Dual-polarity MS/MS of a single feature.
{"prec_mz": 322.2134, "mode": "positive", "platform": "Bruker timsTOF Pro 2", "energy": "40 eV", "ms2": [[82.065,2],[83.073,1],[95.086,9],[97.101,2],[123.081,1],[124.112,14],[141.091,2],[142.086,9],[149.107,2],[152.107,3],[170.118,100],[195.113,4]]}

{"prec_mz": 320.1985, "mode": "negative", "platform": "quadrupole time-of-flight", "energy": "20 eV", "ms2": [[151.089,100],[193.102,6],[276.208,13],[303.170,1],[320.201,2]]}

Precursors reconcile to 321.2061 from 322.2134 as [M+H]+; 321.2058 from 320.1985 as [M-H]-.
Suggest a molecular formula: C17H27N3O3. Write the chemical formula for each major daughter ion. from the [M+H]+ precursor, 170.118 C9H16NO2+; 152.107 C9H14NO+; 142.086 C7H12NO2+; 124.112 C8H14N+; 95.086 C7H11+. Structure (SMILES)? CC1CC(C(=O)O)CC(C)N1Cc1noc(C2CCCCC2)n1.
